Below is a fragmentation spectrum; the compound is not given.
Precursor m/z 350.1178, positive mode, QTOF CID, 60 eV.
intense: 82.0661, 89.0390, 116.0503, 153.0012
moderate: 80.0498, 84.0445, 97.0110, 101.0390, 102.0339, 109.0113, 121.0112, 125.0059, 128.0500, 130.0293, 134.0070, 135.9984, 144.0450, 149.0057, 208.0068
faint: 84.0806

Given [M+H]+, one obtains M = 350.1178 - 1.0073 = 349.1105 Da.
Mass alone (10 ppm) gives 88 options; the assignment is C16H19N3O4S, error +2.6 ppm, RDBE 9.
Main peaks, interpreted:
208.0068 C9H6NO3S+, loss of C7H14N2O
153.0012 C7H5O2S+, loss of C9H15N3O2
144.0450 C9H6NO+, loss of C7H14N2O3S
134.0070 C7H4NS+, loss of C9H16N2O4
128.0500 C9H6N+, loss of C7H14N2O4S
125.0059 C6H5OS+, loss of C10H15N3O3
116.0503 C8H6N+, loss of C8H14N2O4S
97.0110 C5H5S+, loss of C11H15N3O4
82.0661 C5H8N+, loss of C11H12N2O4S
Assign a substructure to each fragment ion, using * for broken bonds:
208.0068 *S(=O)(=O)c1ccccc1-c1ccno1
144.0450 *c1ccccc1-c1ccno1
82.0661 *C1CCN(*)CC1
Pretty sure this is CNC(=O)C1CCN(S(=O)(=O)c2ccccc2-c2ccno2)CC1 - formula checks out as C16H19N3O4S.
